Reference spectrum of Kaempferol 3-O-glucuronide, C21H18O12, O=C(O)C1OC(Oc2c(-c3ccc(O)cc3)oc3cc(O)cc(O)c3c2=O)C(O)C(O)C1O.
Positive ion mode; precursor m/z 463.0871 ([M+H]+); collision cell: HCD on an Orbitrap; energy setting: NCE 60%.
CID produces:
#1 287.055 100 [C15H11O6+]
#2 85.028 15 [C4H5O2+]
#3 73.028 6 [C3H5O2+]
#4 153.018 6 [C7H5O4+]
#5 113.023 5 [C5H5O3+]
#6 121.028 5
#7 165.018 4 [C8H5O4+]
#8 95.012 3 [C5H3O2+]
